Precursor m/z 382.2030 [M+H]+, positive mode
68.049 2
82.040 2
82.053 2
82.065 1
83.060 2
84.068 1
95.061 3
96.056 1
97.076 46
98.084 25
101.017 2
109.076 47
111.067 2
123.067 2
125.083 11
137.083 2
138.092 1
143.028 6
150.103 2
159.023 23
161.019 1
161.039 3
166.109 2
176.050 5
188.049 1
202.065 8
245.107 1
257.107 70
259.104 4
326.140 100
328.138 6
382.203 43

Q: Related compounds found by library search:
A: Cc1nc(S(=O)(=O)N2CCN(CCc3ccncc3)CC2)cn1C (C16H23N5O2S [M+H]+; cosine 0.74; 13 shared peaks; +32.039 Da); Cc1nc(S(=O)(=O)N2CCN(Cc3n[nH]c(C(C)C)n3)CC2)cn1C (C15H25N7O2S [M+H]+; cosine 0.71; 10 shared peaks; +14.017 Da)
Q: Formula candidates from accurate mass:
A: C21H24FN5O (-2.0 ppm), C16H27N7O2S (+2.7 ppm), C15H29ClFN5O3 (+3.7 ppm), C13H31N7O2S2 (-6.1 ppm), C24H28FNS (+8.1 ppm); 53 CHNOPSFCl formulas within 10 ppm
Q: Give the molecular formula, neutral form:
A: C16H27N7O2S
Q: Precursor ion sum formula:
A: C16H28N7O2S+
Q: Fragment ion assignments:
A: 326.140 C12H20N7O2S+; 257.107 C10H17N4O2S+; 143.028 C5H7N2OS+; 125.083 C5H9N4+; 109.076 C6H9N2+; 98.084 C5H10N2+; 97.076 C5H9N2+; 95.061 C5H7N2+
Q: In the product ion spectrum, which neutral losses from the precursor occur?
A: C4H8 (butene) to 326.140
Q: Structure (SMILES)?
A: Cc1nc(S(=O)(=O)N2CCN(Cc3ncnn3C(C)(C)C)CC2)cn1C
Q: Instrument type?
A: Bruker timsTOF Pro 2
Q: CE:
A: stepped 20/40/60 eV
Q: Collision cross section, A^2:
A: 193.5
